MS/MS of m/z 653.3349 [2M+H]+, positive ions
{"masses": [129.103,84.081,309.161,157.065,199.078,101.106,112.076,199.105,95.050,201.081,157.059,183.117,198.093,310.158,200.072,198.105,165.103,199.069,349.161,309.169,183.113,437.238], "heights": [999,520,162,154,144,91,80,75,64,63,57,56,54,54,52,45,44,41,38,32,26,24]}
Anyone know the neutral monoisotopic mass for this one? 326.1630
Which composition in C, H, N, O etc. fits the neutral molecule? C19H22N2O3
Major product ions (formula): 309.161 C19H21N2O2+; 129.103 C6H13N2O+; 84.081 C5H10N+
List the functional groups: amide, lactam, benzene ring
Best-matching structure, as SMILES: O=C(CCOc1ccc2ccccc2c1)NC1CCCCNC1=O
Compound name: 3-(naphthalen-2-yloxy)-N-(2-oxoazepan-3-yl)propanamide
Instrument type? Bruker timsTOF Pro 2
Energy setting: 60 eV
Collision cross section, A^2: 243.6
